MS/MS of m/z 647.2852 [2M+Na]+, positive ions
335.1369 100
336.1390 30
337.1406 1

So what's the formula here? C18H20N2O3. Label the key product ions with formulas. 335.1369 C18H20N2NaO3+. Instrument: Bruker timsTOF Pro 2. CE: 40 eV. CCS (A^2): 235.6.
